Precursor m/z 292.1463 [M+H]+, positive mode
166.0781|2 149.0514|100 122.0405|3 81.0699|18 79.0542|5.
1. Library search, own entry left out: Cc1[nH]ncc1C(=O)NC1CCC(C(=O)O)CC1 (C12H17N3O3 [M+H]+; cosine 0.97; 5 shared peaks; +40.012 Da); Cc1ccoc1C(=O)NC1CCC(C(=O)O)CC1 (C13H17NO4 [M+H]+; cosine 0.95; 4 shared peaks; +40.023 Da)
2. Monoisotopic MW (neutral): 291.1383
3. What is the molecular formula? C15H18FN3O2
4. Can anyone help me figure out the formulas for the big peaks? 149.0514 C8H6FN2+, 81.0699 C6H9+, 79.0542 C6H7+
5. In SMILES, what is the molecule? CC(O)(C(=O)NCc1nc2cc(F)ccc2[nH]1)C1CCC1
6. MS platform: Bruker timsTOF Pro 2
7. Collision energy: 40 eV
8. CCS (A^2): 169.7
